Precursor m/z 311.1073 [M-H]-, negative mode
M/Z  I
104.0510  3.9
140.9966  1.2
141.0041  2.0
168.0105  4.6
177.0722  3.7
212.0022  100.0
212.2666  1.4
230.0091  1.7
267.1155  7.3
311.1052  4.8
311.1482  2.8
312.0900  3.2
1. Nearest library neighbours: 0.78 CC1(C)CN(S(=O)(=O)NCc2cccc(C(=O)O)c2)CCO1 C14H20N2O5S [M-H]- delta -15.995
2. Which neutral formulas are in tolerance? C14H20N2O4S (+0.6 ppm), C14H26ClFS2 (-0.9 ppm), C11H22Cl2N4O2 (+8.3 ppm); 51 CHNOPSFCl formulas within 10 ppm
3. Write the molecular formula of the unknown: C14H20N2O4S
4. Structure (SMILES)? CCN(CC1CC1)S(=O)(=O)NCc1cccc(C(=O)O)c1
5. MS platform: Bruker timsTOF Pro 2
6. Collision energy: 20 eV
7. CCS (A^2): 177.0
